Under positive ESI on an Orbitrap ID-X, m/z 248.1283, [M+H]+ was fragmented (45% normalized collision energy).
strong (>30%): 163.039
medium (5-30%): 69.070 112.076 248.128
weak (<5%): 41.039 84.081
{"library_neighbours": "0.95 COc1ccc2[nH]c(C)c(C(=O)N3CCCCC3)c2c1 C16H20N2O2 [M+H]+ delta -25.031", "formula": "C14H17NO3", "neutral_losses": "C5H11N (piperidine) to 163.039", "class": "Organoheterocyclic compounds > Piperidines > N-acylpiperidines", "smiles": "O=C(c1ccc2c(c1)OCCO2)N1CCCCC1"}
